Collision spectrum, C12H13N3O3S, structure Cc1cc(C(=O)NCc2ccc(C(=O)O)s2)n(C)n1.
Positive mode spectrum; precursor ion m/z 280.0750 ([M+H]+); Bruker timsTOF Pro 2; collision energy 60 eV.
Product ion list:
masses = [81.045, 85.011, 94.996, 95.061, 97.011, 97.077, 108.056, 113.006, 123.056, 140.083, 141.001];
heights = [8, 30, 6, 5, 51, 34, 2, 100, 12, 3, 37];
